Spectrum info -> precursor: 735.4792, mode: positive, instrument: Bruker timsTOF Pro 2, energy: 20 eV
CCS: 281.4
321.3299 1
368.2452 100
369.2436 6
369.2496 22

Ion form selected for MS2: [2M+H]+. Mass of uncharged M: 367.2372. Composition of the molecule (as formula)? C21H29N5O. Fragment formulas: 368.2452 C21H30N5O+.
